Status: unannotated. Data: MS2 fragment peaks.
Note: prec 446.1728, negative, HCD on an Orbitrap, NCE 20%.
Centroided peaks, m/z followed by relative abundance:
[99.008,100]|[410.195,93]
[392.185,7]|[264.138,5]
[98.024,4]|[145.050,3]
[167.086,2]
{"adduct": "[M+Cl]-", "formula": "C24H29NO5", "class": "Biphenyls and derivatives", "smiles": "CCOC(=O)C(C)CC(Cc1ccc(-c2ccccc2)cc1)NC(=O)CCC(=O)O", "name": "Sacubitril"}
